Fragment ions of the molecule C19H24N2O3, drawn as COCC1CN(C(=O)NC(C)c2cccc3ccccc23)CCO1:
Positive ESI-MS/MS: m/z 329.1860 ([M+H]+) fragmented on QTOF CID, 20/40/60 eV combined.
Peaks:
STRONG: [155.086,132.102]
MEDIUM: [201.124,158.082,154.077,153.070,129.070,128.062,127.055,115.054,102.055,100.076]
WEAK: [329.186,175.108,114.055,74.060]
CCS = 173.4
